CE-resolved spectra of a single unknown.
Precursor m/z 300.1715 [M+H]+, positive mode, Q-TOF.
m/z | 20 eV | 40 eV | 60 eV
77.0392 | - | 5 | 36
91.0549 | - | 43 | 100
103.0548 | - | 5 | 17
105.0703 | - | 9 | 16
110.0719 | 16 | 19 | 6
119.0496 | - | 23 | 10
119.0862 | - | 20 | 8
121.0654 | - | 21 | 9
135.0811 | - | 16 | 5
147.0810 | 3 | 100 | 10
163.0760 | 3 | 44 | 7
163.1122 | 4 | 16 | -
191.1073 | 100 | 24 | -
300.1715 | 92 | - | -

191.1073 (C12H15O2+) rules the low-energy spectrum, and 91.0549 (C7H7+) rules the high-energy one.
{"fragments": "191.1073 C12H15O2+, 163.1122 C11H15O+, 163.0760 C10H11O2+, 147.0810 C10H11O+, 135.0811 C9H11O+, 121.0654 C8H9O+, 119.0862 C9H11+, 119.0496 C8H7O+", "formula": "C17H21N3O2", "smiles": "CCOc1cc2c(cc1CNc1ccnc(C)n1)OC(C)C2"}
